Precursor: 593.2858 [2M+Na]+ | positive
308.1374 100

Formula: C16H19N3O2
Fragments: 308.1374 C16H19N3NaO2+
Instrument: Bruker timsTOF Pro 2
Collision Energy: 20 eV
Ccs: 244.3
